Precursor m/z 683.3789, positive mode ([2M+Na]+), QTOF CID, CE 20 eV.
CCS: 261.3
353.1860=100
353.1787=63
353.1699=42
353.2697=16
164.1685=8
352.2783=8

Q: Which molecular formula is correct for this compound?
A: C19H26N2O3
Q: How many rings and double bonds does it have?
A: 8
